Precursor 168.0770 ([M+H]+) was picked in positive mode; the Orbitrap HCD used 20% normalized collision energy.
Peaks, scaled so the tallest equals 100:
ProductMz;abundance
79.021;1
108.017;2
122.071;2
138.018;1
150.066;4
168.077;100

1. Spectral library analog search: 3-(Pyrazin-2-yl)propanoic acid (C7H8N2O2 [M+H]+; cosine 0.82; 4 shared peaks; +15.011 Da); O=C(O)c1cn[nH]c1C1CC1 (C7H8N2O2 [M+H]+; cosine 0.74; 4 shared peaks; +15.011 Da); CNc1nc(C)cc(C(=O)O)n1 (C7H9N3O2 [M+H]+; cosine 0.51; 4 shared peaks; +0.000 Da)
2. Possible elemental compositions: C7H9N3O2 (+1.5 ppm)
3. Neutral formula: C7H9N3O2
4. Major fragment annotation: 150.066 C7H8N3O+
5. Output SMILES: O=C(O)C1CCc2nncn2C1
